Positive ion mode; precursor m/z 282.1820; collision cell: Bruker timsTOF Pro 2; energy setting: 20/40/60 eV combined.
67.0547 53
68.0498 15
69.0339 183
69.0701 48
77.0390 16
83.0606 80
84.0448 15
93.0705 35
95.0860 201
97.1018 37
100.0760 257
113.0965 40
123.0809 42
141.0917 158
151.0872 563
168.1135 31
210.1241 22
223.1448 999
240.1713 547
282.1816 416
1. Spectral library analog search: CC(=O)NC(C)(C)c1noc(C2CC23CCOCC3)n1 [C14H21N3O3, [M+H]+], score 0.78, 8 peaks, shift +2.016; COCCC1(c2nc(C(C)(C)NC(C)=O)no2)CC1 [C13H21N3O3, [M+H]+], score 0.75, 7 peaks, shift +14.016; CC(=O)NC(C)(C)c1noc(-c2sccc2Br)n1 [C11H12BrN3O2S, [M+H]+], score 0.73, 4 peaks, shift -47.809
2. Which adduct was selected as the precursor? [M+H]+
3. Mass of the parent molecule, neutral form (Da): 281.1739
4. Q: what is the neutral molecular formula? C14H23N3O3
5. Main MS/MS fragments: 240.1713 C12H22N3O2+; 223.1448 C12H19N2O2+; 151.0872 C8H11N2O+; 100.0760 C5H10NO+; 95.0860 C7H11+; 83.0606 C4H7N2+; 69.0339 C4H5O+; 67.0547 C5H7+
6. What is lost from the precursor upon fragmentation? C2H2O (ketene) to 240.1713
7. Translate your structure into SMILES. CC(=O)NC(C)(C)c1noc(C2CCOC2C(C)C)n1
